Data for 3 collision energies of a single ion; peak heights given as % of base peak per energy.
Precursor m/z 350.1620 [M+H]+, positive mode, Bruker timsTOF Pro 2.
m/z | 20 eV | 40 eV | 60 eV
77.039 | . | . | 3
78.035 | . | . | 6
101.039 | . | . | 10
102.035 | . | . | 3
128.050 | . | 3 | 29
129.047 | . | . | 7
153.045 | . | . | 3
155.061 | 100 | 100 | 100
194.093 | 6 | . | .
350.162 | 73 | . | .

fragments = 155.061 C10H7N2+; 128.050 C9H6N+; 101.039 C8H5+
formula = C19H19N5O2
smiles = Cc1nnc(C23COCC2CN(Cc2cn4ccccc4c2C#N)C3)o1
